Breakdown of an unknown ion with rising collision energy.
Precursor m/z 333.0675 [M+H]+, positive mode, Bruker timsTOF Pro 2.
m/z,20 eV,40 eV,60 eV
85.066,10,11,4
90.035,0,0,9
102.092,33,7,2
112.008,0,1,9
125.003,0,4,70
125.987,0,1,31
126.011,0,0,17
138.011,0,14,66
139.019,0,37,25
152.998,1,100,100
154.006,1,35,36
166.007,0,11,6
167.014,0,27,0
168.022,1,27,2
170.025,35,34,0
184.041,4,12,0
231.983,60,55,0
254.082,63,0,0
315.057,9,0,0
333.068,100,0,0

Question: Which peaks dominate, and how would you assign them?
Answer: 231.983 C8H7ClNO3S+, 168.022 C8H7ClNO+, 166.007 C8H5ClNO+, 154.006 C7H5ClNO+, 138.011 C7H5ClN+, 126.011 C6H5ClN+, 102.092 C5H12NO+, 85.066 C5H9O+
Question: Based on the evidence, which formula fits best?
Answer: C13H17ClN2O4S
Question: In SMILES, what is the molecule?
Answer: O=C(NCC1CCCO1)c1cc(Cl)ccc1NS(C)(=O)=O
